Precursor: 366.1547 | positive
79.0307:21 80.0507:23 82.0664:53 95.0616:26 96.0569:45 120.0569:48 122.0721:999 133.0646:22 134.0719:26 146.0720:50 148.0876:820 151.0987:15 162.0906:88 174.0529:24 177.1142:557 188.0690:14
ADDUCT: [M+H]+
NEUTRAL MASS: 365.1463
FORMULA: C17H18F3N5O
FRAGMENTS: 82.0664 C5H8N+
NAME: 2-[4-(pyrimidin-2-yl)piperazin-1-yl]-N-[3-(trifluoromethyl)phenyl]acetamide
SMILES: O=C(CN1CCN(c2ncccn2)CC1)Nc1cccc(C(F)(F)F)c1
INSTRUMENT: Bruker timsTOF Pro 2
COLLISION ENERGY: 40 eV
CCS: 189.3
